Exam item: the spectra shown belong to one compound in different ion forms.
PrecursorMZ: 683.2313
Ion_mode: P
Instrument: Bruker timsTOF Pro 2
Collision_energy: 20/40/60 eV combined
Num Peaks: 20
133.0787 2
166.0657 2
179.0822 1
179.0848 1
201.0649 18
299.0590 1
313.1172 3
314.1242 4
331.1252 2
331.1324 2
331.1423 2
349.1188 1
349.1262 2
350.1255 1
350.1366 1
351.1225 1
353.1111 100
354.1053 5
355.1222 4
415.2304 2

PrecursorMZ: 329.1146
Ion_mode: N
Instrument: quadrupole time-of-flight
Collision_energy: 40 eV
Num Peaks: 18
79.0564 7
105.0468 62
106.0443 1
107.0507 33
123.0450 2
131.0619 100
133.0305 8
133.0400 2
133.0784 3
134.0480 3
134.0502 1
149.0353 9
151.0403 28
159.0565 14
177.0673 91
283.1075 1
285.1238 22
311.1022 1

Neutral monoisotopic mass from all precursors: 330.1210 from 683.2313 as [2M+Na]+, 330.1219 from 329.1146 as [M-H]-.
{"formula": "C17H18N2O5", "fragments": "from the [2M+Na]+ precursor, 353.1111 C17H18N2NaO5+, 313.1172 C17H17N2O4+, 201.0649 C11H9N2O2+", "name": "6-{[4-(2-oxo-1,3-oxazolidin-3-yl)phenyl]carbamoyl}cyclohex-3-ene-1-carboxylic acid", "smiles": "O=C(O)C1CC=CCC1C(=O)Nc1ccc(N2CCOC2=O)cc1"}
